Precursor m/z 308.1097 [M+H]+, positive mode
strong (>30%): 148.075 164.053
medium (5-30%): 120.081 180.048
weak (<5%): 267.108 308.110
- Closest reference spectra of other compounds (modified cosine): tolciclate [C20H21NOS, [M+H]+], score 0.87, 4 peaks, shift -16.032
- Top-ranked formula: C19H17NOS
- SMILES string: c12ccccc1cc(OC(=S)N(C)c1cccc(C)c1)cc2
- Known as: tolnaftate
- Which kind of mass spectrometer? Orbitrap ID-X
- Collision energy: NCE 20
